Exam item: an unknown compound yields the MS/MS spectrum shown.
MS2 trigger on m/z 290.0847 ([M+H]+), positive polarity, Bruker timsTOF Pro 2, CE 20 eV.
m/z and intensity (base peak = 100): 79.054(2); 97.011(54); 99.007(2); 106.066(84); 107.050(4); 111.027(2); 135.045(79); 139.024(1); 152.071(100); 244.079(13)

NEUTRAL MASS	289.0773
PRECURSOR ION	C15H16NO3S+
FRAGMENTS	152.071 C8H10NO2+; 135.045 C8H7O2+; 106.066 C7H8N+
FORMULA	C15H15NO3S
RDBE	9
GROUPS	carboxylic acid; amide; benzene ring; thiophene
SMILES	O=C(CCc1cccs1)NC(C(=O)O)c1ccccc1
